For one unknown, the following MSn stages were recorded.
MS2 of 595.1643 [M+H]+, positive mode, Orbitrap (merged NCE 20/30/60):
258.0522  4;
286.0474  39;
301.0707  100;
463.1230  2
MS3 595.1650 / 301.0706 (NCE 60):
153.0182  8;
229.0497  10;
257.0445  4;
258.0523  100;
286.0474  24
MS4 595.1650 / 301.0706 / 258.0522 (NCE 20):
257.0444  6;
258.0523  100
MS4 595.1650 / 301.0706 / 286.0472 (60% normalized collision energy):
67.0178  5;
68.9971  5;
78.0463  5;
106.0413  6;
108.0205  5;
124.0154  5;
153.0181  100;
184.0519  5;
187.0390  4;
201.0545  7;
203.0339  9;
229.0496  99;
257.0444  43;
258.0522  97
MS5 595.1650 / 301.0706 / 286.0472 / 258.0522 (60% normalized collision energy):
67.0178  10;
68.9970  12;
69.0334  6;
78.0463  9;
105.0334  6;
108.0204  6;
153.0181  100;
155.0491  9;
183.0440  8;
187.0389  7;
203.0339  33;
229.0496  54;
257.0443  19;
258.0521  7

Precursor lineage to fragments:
C27H31O15+, minus C11H18O9 gives C16H13O6+, minus C2H3O gives C14H10O5+
C27H31O15+, minus C11H18O9 gives C16H13O6+, minus CH3 gives C15H10O6+, minus CO gives C14H10O5+
1. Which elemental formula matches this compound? C27H30O15
2. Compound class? Phenylpropanoids and polyketides / Flavonoids
3. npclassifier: Shikimates and Phenylpropanoids > Flavonoids > Flavones
4. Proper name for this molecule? 3'-Methoxyapiin
5. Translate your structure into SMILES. COc1cc(-c2cc(=O)c3c(O)cc(OC4OC(CO)C(O)C(O)C4OC4OCC(O)(CO)C4O)cc3o2)ccc1O
